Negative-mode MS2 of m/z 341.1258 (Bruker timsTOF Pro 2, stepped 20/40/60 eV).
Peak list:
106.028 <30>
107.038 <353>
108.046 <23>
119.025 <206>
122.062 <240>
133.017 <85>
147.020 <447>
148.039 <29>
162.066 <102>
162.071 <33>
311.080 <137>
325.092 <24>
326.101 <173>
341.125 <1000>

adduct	[M-H]-
formula	C17H18N4O4
name	3-(3,4-dimethoxyphenyl)-N-[(2-methoxypyridin-4-yl)methyl]-1,2,4-oxadiazol-5-amine
smiles	COc1cc(CNc2nc(-c3ccc(OC)c(OC)c3)no2)ccn1
